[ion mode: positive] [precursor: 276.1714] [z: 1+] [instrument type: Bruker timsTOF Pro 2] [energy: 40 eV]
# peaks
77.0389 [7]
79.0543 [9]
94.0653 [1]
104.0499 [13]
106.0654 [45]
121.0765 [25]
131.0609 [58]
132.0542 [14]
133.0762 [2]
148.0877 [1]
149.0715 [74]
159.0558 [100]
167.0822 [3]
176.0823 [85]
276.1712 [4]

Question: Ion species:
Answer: [M+H]+
Question: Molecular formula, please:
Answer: C15H21N3O2
Question: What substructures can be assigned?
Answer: amide; alcohol; pyridine; imidazole
Question: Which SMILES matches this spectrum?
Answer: CCC(C)(CCO)NC(=O)c1ccc2cncn2c1C
